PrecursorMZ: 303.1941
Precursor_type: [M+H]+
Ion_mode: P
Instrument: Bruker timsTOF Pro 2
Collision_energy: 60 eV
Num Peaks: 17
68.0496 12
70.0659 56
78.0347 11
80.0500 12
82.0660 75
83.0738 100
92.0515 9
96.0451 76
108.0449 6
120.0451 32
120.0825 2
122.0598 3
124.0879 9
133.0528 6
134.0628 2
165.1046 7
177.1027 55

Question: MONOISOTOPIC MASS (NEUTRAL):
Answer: 302.1855
Question: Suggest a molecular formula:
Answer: C15H22N6O
Question: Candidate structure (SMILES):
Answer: CC(C)(C)n1nnnc1CN1CCC(Oc2cccnc2)C1
